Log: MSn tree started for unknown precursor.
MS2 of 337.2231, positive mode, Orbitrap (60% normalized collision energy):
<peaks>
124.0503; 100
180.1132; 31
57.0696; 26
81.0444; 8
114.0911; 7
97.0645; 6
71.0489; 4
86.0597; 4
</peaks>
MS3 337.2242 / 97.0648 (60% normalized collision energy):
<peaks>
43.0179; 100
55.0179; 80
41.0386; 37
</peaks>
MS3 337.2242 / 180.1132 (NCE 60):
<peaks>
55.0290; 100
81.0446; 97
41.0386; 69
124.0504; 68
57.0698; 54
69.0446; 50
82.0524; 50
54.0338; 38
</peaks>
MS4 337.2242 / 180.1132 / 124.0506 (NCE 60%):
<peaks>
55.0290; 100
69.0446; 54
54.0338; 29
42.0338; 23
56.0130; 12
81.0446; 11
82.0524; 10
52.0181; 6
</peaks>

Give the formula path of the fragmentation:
C17H29N4O3+, minus C11H20N4O2 gives C6H9O+
C17H29N4O3+, minus C8H15NO2 gives C9H14N3O+, minus C4H8 gives C5H6N3O+
Question: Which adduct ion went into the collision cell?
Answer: [M+H]+
Question: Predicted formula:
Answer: C17H28N4O3
Question: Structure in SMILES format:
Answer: CCCCn1ncc(NC(=O)N2CCOCC2C2CCCO2)c1C
